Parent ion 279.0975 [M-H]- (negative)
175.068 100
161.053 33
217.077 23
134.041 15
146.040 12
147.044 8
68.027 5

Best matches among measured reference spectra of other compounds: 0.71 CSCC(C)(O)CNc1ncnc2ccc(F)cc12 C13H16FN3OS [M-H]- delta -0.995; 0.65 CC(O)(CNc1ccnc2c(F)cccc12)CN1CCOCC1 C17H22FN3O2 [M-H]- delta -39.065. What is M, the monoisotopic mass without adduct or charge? 280.1046. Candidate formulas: C14H17FN2OS (+0.8 ppm), C13H16N2O5 (-4.1 ppm), C15H18FO2P (+6.9 ppm); 27 CHNOPSFCl formulas within 10 ppm. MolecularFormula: C14H17FN2OS. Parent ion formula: C14H16FN2OS-. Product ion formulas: 217.077 C12H10FN2O-; 175.068 C10H8FN2-; 161.053 C9H6FN2-; 146.040 C9H5FN-; 68.027 C4H4O-. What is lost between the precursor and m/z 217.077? C2H6S. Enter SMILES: CSCC(C)(O)CNc1ccc2ccc(F)cc2n1. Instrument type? Bruker timsTOF Pro 2. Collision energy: 40 eV. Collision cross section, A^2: 163.7.
